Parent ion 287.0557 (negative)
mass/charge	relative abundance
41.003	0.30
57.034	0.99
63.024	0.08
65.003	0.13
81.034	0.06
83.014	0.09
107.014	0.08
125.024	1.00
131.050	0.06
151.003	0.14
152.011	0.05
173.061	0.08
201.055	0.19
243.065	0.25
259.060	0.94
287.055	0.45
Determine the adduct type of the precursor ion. [M-H]-
Elemental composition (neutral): C15H12O6
Class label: Flavans
Natural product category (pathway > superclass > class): Shikimates and Phenylpropanoids / Flavonoids / Dihydroflavonols
SMILES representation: c1(O)cc(O)c2c(c1)OC(c1ccc(O)cc1)C(O)C2=O
So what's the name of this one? aromadendrin
Instrument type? Orbitrap ID-X, MSn scans merged into one pseudo-MS2
Energy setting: NCE 20/30/40/60 merged
